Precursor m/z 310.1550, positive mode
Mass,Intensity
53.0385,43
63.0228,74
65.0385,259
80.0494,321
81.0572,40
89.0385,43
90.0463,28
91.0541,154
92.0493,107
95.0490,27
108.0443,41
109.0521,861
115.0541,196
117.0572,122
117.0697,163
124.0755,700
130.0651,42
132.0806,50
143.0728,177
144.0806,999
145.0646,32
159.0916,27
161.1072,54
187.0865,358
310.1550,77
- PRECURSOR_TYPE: [M+H]+
- Which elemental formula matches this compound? C18H19N3O2
- Top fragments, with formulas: 187.0865 C11H11N2O+, 144.0806 C10H10N+, 143.0728 C10H9N+, 124.0755 C7H10NO+, 115.0541 C9H7+, 109.0521 C6H7NO+, 80.0494 C5H6N+, 65.0385 C5H5+
- Best-matching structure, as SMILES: COc1ccccc1NC(=O)NCCc1c[nH]c2ccccc12
- Which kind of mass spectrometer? Orbitrap ID-X, MSn scans merged into one pseudo-MS2
- CE: stepped or merged NCE 15/20/40/60
